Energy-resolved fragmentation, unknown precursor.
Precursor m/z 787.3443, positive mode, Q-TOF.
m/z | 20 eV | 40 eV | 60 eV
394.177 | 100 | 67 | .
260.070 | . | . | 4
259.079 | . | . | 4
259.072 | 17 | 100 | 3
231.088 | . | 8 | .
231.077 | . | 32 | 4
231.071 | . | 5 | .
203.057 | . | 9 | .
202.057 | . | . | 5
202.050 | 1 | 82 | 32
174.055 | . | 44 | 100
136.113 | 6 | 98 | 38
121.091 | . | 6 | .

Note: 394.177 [C22H24N3O4+] is the top peak at low CE, replaced by 174.055 [C10H8NO2+] once the energy is high.
ADDUCT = [2M+H]+
FRAGMENTS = 394.177 C22H24N3O4+, 231.077 C12H11N2O3+, 202.050 C11H8NO3+, 174.055 C10H8NO2+, 136.113 C9H14N+
FORMULA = C22H23N3O4
NAME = 2-(1,3-dioxo-2,3-dihydro-1H-isoindol-2-yl)-N-{[(2,4,6-trimethylphenyl)carbamoyl]methyl}propanamide
SMILES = c1ccc2c(c1)C(=O)N(C(C)C(=O)NCC(=O)Nc1c(C)cc(C)cc1C)C2=O
